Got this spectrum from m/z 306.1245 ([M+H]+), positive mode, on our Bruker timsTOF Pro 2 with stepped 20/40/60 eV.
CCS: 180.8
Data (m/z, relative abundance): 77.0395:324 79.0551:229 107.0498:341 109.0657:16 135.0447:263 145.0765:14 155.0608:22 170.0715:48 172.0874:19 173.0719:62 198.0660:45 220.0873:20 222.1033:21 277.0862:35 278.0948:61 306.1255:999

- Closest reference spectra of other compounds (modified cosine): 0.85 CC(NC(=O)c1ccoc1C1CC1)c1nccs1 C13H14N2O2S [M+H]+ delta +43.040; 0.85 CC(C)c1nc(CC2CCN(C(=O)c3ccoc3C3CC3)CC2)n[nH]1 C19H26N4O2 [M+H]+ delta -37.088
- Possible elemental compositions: C13H18F3N3S (-0.4 ppm), C18H15N3O2 (+2.6 ppm), C17H20ClNO2 (-3.4 ppm), C12H17F2N3O4 (-4.9 ppm), C11H12FN9O (+7.7 ppm); 37 CHNOPSFCl formulas within 10 ppm
- Candidate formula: C18H15N3O2
- Assign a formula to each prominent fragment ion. 278.0948 C16H12N3O2+; 135.0447 C8H7O2+; 107.0498 C7H7O+; 79.0551 C6H7+; 77.0395 C6H5+
- NEUTRAL_LOSSES: C2H4 (ethylene) to 278.0948
- Translate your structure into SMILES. O=C(Nc1ccc(-c2ncccn2)cc1)c1ccoc1C1CC1
